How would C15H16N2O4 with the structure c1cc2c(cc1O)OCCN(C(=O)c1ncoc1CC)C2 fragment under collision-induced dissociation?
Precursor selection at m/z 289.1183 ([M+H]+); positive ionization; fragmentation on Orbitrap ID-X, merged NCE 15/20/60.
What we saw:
167.0817:100 "C8H11N2O2+"
123.0553:37 "C6H7N2O+"
142.0499:21
45.0335:6 "C2H5O+"
68.0130:2 "C3H2NO+"
68.0494:2 "C4H6N+"
57.0335:2 "C3H5O+"
